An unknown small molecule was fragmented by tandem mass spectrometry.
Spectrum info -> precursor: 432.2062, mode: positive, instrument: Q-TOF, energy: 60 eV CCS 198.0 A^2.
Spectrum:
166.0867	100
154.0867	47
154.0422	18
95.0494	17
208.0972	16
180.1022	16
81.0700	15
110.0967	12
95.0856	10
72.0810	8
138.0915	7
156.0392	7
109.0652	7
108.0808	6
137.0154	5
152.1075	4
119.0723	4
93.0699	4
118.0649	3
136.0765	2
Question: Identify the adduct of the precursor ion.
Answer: [M+H]+
Question: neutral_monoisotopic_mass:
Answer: 431.1976
Question: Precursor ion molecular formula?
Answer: C23H31ClN3O3+
Question: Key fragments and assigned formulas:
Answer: 208.0972 C11H14NO3+; 180.1022 C10H14NO2+; 166.0867 C9H12NO2+; 154.0867 C8H12NO2+; 154.0422 C8H9ClN+; 110.0967 C7H12N+; 95.0494 C6H7O+; 81.0700 C6H9+
Question: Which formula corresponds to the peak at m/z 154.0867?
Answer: C8H12NO2+
Question: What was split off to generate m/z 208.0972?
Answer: C12H17ClN2
Question: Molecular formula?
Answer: C23H30ClN3O3
Question: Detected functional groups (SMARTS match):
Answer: amide; imide; tertiary amine; benzene ring; pyrrolidine; aryl chloride
Question: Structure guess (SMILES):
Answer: C1(=O)C2CCCCC2C(=O)N1CCC(=O)NCC(c1ccccc1Cl)N1CCCC1
Question: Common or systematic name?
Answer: N-[2-(2-chlorophenyl)-2-(pyrrolidin-1-yl)ethyl]-3-(1,3-dioxo-octahydro-1H-isoindol-2-yl)propanamide
